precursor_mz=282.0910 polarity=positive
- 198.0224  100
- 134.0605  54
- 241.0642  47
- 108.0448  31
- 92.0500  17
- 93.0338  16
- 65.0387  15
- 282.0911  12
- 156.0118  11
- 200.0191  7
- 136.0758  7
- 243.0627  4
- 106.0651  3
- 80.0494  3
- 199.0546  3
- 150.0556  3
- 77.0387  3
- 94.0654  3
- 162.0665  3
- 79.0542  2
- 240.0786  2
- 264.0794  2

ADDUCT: [M+H]+
CANDIDATE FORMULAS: C12H15N3O3S (+1.1 ppm), C10H20NO4PS (-4.8 ppm), C12H18ClF2NS (+7.4 ppm); 33 CHNOPSFCl formulas within 10 ppm
FORMULA: C12H15N3O3S
FRAGMENTS: 241.0642 C10H13N2O3S+; 199.0546 C8H11N2O2S+; 198.0224 C8H8NO3S+; 156.0118 C6H6NO2S+; 136.0758 C8H10NO+; 134.0605 C8H8NO+; 106.0651 C7H8N+; 92.0500 C6H6N+
SMILES: N#CCC(C)NS(=O)(=O)c1ccc(NC(C)=O)cc1
INSTRUMENT: Bruker timsTOF Pro 2
COLLISION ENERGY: 20/40/60 eV combined
CCS: 158.2
